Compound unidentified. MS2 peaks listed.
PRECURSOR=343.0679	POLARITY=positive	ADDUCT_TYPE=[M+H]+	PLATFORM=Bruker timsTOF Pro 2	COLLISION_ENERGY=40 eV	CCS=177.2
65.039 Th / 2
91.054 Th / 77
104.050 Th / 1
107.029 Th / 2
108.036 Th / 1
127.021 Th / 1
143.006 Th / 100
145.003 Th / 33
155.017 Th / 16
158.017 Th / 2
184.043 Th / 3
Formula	C15H16ClFN2O2S
Groups	secondary amine; sulfonamide; benzene ring; aryl fluoride; aryl chloride
Smiles	CNS(=O)(=O)c1cccc(CNCc2c(F)cccc2Cl)c1
